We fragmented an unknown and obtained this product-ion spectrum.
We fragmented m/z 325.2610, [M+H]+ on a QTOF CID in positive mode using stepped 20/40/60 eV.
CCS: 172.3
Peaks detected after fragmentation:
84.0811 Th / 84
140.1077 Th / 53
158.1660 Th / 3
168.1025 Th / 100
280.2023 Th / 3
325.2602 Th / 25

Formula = C17H32N4O2
Smiles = CCC(=O)N1CCCCC1C(=O)N1CCN(CCN(C)C)CC1
